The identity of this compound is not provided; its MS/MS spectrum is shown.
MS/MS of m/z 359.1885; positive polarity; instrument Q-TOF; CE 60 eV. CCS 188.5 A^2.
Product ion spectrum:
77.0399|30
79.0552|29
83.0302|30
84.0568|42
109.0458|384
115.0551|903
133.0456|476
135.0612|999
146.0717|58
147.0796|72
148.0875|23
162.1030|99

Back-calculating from [M+H]+, 359.1885 - 1.0073 yields a neutral mass of 358.1812 Da.
61 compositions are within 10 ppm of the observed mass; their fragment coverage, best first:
C12H23FN10S +0.1 ppm, 100%
C16H24F2N4O3 -1.2 ppm, 100%
C19H23FN4O2 +2.0 ppm, 100%
Tie-break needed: C19H23FN4O2 = C12H23FN10S on fragment coverage. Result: C19H23FN4O2 (+2.0 ppm, RDBE 10).
Interpretation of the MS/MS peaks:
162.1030 C9H12N3+, loss of C10H12FNO2
147.0796 C10H11O+, loss of C9H13FN4O
146.0717 C8H8N3+, loss of C11H16FNO2
135.0612 C9H8F+, loss of C10H16N4O2
133.0456 C9H6F+, loss of C10H18N4O2
109.0458 C7H6F+, loss of C12H18N4O2; fluorobenzyl
84.0568 C3H6N3+, loss of C16H18FNO2
Annotation: Cn1cnnc1C1CC(O)C(CNC(=O)C2(c3ccc(F)cc3)CC2)C1, C19H23FN4O2
